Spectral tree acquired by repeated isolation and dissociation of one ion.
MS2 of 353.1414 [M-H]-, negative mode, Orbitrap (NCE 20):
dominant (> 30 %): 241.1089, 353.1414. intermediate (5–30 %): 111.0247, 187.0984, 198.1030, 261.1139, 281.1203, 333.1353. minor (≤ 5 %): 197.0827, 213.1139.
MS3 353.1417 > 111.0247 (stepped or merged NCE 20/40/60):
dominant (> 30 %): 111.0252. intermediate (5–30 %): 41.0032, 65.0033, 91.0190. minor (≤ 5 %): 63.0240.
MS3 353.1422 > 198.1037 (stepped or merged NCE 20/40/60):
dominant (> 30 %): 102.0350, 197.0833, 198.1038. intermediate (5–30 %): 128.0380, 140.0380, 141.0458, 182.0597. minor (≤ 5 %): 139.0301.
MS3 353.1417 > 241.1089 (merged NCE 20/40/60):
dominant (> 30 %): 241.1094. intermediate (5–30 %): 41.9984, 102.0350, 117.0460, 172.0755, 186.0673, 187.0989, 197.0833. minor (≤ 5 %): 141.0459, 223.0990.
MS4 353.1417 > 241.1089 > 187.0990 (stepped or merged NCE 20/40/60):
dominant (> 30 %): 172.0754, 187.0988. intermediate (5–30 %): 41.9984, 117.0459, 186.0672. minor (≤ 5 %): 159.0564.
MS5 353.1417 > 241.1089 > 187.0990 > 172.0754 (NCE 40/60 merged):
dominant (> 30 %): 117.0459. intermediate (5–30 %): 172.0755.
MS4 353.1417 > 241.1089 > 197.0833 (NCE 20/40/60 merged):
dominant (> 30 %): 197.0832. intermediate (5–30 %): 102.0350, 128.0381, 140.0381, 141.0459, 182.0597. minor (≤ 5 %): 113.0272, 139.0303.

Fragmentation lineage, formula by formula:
C19H18FN4O2- -(C13H14N4O)-> C6H4FO-
C19H18FN4O2- -(C6H5FO)-> C13H13N4O- -(C3H2O)-> C10H11N4- -(CH3)-> C9H8N4-
C19H18FN4O2- -(C6H5FO)-> C13H13N4O- -(C2H4O)-> C11H9N4-
MolecularFormula: C19H19FN4O2. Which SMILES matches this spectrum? n1c(-c2ccccc2NC(=O)C(C)Oc2ccccc2F)n[nH]c1CC.
